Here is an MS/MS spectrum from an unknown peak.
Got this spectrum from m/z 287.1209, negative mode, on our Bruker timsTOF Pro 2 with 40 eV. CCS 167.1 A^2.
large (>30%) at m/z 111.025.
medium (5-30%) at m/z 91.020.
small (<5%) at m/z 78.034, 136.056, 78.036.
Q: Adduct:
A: [M-H]-
Q: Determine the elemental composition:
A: C16H17FN2O2
Q: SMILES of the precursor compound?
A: CC(Oc1cccc(F)c1)C(=O)NC(C)c1ccncc1
